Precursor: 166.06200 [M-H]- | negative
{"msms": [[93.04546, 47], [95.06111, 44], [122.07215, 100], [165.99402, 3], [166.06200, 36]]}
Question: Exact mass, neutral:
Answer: 167.0695
Question: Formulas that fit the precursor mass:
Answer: C7H9N3O2 (-1.2 ppm)
Question: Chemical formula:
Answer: C7H9N3O2
Question: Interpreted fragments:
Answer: 122.07215 C6H8N3-; 95.06111 C5H7N2-; 93.04546 C5H5N2-
Question: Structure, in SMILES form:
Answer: Cc1cc(NCC(=O)O)ncn1
Question: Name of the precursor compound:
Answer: 2-[(6-methylpyrimidin-4-yl)amino]acetic Acid
Question: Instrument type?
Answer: Orbitrap ID-X
Question: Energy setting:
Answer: 20% (normalized)
